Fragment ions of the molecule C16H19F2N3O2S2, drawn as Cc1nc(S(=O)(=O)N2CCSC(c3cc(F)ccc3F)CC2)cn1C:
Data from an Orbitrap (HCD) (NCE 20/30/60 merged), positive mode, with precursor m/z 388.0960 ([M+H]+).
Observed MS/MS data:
mass:248.0520, I:100
mass:388.0957, I:64
mass:177.0325, I:60
mass:153.0506, I:48
mass:88.0211, I:27
mass:144.0347, I:26
mass:42.0336, I:13
mass:133.0443, I:13
mass:188.0487, I:10
mass:109.0756, I:9
mass:151.9831, I:9
mass:184.0901, I:8
mass:129.0477, I:7
mass:127.0340, I:6
mass:95.0599, I:6
mass:128.0398, I:6
mass:59.9899, I:4
mass:56.0491, I:4
mass:151.0349, I:3
